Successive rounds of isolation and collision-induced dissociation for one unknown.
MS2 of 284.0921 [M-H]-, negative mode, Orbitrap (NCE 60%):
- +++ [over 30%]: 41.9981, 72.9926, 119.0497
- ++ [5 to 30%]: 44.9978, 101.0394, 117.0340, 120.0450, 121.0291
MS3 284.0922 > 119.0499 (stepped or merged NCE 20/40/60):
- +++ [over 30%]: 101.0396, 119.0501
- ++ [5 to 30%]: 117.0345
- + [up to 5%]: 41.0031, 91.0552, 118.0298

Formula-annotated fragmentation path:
C16H14NO4- -(C8H7NO3)-> C8H7O-
FORMULA	C16H15NO4
SMILES	O=C(NC(c1ccccc1)C(O)C(=O)O)c1ccccc1
